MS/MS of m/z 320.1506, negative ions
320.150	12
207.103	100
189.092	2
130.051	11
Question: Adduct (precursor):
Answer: [M-H]-
Question: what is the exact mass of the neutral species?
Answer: 321.1576
Question: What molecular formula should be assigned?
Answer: C17H23NO5
Question: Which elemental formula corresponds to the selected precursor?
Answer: C17H22NO5-
Question: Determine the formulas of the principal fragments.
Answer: 130.051 C5H8NO3-
Question: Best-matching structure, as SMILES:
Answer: COc1ccc(CCCCC(=O)N2CCOCC2C(=O)O)cc1
Question: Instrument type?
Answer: Bruker timsTOF Pro 2
Question: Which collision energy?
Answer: 20 eV
Question: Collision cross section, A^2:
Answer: 177.6
